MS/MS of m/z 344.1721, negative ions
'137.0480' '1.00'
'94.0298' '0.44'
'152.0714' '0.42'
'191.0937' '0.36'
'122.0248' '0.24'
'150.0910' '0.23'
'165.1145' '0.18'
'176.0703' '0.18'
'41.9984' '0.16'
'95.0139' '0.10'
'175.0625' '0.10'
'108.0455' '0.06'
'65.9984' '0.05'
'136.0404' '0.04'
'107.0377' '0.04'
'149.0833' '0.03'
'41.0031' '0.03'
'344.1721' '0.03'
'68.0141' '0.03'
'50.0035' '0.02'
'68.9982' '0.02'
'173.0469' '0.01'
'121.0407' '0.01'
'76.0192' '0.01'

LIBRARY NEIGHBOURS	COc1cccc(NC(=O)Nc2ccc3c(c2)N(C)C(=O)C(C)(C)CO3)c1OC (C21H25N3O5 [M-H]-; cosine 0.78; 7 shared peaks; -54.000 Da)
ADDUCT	[M-H]-
FORMULA	C17H23N5O3
DIAGNOSTIC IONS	41.9984 = cyanate
SMILES	COc1cc(NC(=O)Nc2c(C)nc(N(C)C)nc2C)cc(OC)c1
INSTRUMENT	Orbitrap ID-X, MSn scans merged into one pseudo-MS2
COLLISION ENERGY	merged NCE 15/20/40/60
